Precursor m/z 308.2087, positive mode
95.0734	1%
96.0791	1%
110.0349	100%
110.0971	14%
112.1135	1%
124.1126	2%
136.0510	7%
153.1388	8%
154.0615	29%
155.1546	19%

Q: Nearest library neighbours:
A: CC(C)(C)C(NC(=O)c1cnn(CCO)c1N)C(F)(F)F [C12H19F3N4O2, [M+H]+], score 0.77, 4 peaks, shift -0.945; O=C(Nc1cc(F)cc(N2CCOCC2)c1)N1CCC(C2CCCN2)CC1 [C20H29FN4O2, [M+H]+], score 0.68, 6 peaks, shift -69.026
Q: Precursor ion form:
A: [M+H]+
Q: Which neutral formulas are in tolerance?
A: C15H25N5O2 (+1.9 ppm), C13H30N3O3P (-3.4 ppm), C14H29NO6 (+6.3 ppm), C10H23F2N9 (-9.8 ppm); 10 CHNOPSFCl formulas within 10 ppm
Q: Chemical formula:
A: C15H25N5O2
Q: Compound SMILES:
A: CN1CC2(C)CN(C(=O)c3cnn(CCO)c3N)CC2(C)C1
Q: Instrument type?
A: Bruker timsTOF Pro 2
Q: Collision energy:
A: 60 eV
Q: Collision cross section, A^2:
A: 171.2
